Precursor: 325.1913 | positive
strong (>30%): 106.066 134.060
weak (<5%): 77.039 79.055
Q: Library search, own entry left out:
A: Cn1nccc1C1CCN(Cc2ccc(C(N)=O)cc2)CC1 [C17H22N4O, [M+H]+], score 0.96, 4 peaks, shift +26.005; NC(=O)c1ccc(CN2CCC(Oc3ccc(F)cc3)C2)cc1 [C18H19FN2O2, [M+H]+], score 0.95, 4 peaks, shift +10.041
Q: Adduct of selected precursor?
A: [M+H]+
Q: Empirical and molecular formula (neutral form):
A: C20H24N2O2
Q: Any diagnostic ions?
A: 77.039 = phenyl
Q: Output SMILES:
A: COc1ccc(C2CCN(Cc3ccc(C(N)=O)cc3)CC2)cc1
Q: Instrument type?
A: Bruker timsTOF Pro 2
Q: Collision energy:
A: 40 eV
Q: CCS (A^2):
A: 189.9
